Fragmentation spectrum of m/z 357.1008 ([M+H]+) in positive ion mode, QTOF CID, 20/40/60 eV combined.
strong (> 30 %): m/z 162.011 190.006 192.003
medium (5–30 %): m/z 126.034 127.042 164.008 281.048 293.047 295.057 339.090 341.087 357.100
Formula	C19H17ClN2O3
Smiles	COc1cc(C)c(NC(=O)c2cc(Cl)cc3cccnc23)cc1OC
